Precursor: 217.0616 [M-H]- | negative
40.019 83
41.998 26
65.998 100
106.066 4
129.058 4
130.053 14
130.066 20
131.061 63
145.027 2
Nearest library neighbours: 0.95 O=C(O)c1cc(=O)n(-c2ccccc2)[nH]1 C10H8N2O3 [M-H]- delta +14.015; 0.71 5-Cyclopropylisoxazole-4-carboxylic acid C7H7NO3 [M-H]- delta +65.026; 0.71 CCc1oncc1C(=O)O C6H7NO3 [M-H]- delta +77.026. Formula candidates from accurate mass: C9H12F2N2S (-0.2 ppm), C11H10N2O3 (-1.2 ppm), C8H14ClF3O (+1.6 ppm), C6H10F4N2O2 (+4.8 ppm); 6 CHNOPSFCl formulas within 5 ppm. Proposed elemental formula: C11H10N2O3. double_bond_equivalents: 8. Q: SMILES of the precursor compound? Cc1ccc(-n2[nH]c(C(=O)O)cc2=O)cc1. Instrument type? Orbitrap ID-X. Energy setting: NCE 60%.
